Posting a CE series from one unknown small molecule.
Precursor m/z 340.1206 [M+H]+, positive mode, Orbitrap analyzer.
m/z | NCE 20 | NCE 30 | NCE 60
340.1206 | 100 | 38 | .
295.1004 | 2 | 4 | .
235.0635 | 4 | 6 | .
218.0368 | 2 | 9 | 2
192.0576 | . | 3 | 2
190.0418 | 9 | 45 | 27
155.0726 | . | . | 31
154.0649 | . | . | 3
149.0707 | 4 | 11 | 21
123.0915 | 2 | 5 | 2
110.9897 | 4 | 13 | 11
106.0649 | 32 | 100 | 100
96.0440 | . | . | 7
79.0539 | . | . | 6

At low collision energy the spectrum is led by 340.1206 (C19H19ClN3O+); at high energy, 106.0649 (C7H8N+) takes over.
Formula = C19H18ClN3O
Smiles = CC(NC(=O)Cc1cccn1-c1cccc(Cl)c1)c1cccnc1
